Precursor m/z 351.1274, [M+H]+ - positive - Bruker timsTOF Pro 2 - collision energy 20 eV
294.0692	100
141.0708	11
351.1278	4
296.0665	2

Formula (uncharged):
C21H19ClN2O
Fragment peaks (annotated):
294.0692 C18H13ClNO+, 141.0708 C11H9+
Best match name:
2-chloro-N-cyclopropyl-4-{[(naphthalen-1-yl)methyl]amino}benzamide
Translate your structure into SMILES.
O=C(NC1CC1)c1ccc(NCc2cccc3ccccc23)cc1Cl
